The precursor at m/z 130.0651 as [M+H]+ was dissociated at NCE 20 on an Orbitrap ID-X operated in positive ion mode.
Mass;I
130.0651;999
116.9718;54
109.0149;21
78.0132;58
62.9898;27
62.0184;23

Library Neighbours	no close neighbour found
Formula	C9H7N
Precursor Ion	C9H8N+
